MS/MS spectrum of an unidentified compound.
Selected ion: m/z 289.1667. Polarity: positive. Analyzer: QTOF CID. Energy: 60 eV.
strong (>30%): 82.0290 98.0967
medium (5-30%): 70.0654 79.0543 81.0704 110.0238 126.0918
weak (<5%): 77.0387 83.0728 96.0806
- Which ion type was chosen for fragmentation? [M+H]+
- What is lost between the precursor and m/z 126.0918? C8H9N3O
- Elemental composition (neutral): C15H20N4O2
- Propose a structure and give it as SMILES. C1CCC(Cn2cc(C)cn2)N(C(=O)c2cc(C)no2)C1
- Identity: 1-(3-methyl-1,2-oxazole-5-carbonyl)-2-[(4-methyl-1H-pyrazol-1-yl)methyl]piperidine
